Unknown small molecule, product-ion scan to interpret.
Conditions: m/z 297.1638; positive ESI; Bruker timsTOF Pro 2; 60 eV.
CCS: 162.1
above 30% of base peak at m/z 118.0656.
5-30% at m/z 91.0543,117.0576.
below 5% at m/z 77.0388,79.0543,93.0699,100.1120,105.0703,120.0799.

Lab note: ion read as [M+H]+, so M = 297.1638 - 1.0073 = 296.1565 Da.
Formula: C15H24N2O2S, +2.3 ppm, RDBE 5 (one of 23 candidates at 10 ppm).
Breaking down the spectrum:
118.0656 C8H8N+, loss of C7H17NO2S
117.0576 C8H7N+, loss of C7H18NO2S
105.0703 C8H9+, loss of C7H16N2O2S
91.0543 C7H7+, loss of C8H18N2O2S; benzyl/tropylium
The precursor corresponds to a C15H24N2O2S species with structure CC1CCN(Cc2ccccc2CNS(C)(=O)=O)CC1.
